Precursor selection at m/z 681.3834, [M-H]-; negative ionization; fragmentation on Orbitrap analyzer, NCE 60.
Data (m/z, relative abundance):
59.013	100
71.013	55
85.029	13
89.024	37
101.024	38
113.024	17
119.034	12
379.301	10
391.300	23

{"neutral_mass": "682.3928", "precursor_ion": "C36H57O12-", "formula": "C36H58O12", "groups": "carboxylic acid; alcohol; glycoside", "smiles": "C1CC2C(C)(CC(O)C(OC3OC(CO)C(O)C(O)C3O)C2(CO)CO)C2CC=C3C4CC(C)(C)CCC4(C(=O)O)C(O)CC3(C)C12C"}
